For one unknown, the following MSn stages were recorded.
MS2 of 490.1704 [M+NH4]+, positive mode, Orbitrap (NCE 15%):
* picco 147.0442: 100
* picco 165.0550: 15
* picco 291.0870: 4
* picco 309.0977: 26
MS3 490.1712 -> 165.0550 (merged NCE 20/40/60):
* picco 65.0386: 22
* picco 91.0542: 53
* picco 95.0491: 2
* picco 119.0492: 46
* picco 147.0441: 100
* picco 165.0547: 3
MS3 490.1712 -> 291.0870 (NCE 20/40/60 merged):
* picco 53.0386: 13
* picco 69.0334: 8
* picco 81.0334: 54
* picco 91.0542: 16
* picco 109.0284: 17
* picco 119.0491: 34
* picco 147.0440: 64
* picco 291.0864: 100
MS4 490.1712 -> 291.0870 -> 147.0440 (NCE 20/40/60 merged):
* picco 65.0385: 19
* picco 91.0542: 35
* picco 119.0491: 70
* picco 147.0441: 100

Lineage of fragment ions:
C24H28NO10+ -(C15H19NO7)-> C9H9O3+
C24H28NO10+ -(C9H13NO4)-> C15H15O6+ -(C6H8O4)-> C9H7O2+
{"formula": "C24H24O10", "smiles": "O=C(C=Cc1ccc(O)cc1)OCC1OC(OC(=Cc2ccccc2)C(=O)O)C(O)C(O)C1O"}
